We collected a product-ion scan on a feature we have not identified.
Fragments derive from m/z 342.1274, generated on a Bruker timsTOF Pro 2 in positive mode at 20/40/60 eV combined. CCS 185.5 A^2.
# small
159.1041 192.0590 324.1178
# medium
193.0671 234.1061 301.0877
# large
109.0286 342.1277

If [M+H]+ is correct, the neutral compound is 342.1274 - 1.0073 = 341.1201 Da.
Of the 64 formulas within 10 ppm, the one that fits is C18H19N3O2S (+1.0 ppm, RDBE 11).
Fragments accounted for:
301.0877 C15H15N3O2S+, loss of C3H5
234.1061 C12H16N3S+, loss of C6H4O2
109.0286 C6H5O2+, loss of C12H15N3S
Fragments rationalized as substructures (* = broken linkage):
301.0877 *n1c(C)cc(-c2csc(NC(=O)c3ccoc3C)n2)c1C
234.1061 *Nc1nc(-c2cc(C)n(CC=C)c2C)cs1
109.0286 *C(=O)c1ccoc1C
Solution: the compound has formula C18H19N3O2S and SMILES o1ccc(C(=O)Nc2nc(-c3cc(C)n(CC=C)c3C)cs2)c1C.
